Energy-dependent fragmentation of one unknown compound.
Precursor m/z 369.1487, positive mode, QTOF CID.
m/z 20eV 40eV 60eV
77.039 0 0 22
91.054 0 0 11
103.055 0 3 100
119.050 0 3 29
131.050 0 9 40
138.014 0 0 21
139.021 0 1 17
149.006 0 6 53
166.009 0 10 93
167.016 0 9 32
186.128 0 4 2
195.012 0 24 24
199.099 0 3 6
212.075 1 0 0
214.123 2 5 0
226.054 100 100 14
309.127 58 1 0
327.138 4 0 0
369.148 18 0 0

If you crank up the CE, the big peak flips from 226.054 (C10H12NO3S+) to 103.055 (C8H7+).
Question: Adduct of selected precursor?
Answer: [M+H]+
Question: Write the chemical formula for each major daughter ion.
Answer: 309.127 C15H21N2O3S+, 226.054 C10H12NO3S+, 195.012 C9H7O3S+, 166.009 C8H6O2S+, 149.006 C8H5OS+, 139.021 C7H7OS+, 138.014 C7H6OS+, 131.050 C9H7O+
Question: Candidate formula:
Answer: C17H24N2O5S
Question: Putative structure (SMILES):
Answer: C1CN(C(=O)c2cc(C)c(C)c(S(=O)(=O)NC)c2)CCC1OC(C)=O
